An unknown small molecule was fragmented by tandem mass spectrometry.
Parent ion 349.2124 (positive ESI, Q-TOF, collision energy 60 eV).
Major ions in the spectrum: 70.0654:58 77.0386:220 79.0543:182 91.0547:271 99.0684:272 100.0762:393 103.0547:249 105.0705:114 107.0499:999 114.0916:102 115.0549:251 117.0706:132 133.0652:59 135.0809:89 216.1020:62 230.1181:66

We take [M+H]+, so the intact neutral weighs 349.2124 - 1.0073 = 348.2051 Da.
Accurate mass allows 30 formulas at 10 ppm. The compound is C19H28N2O4 (+0.6 ppm, 7 rings plus double bonds).
Peak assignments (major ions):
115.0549 C9H7+, loss of C10H22N2O4
107.0499 C7H7O+, loss of C12H22N2O3
100.0762 C5H10NO+, loss of C14H19NO3; methylene-morpholinium
99.0684 C5H9NO+, loss of C14H20NO3
91.0547 C7H7+, loss of C12H22N2O4; benzyl/tropylium
Fragment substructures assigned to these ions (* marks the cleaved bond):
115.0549 *c1ccc(C=CC)cc1*
107.0499 *c1ccc(*)c(OC)c1
100.0762 *CN1CCOCC1
99.0684 *CN1CCOCC1
The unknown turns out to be 2-[2-methoxy-4-(prop-1-en-1-yl)phenoxy]-N-methyl-N-[2-(morpholin-4-yl)ethyl]acetamide; its formula is C19H28N2O4 and its SMILES is CC=Cc1ccc(OCC(=O)N(C)CCN2CCOCC2)c(OC)c1.
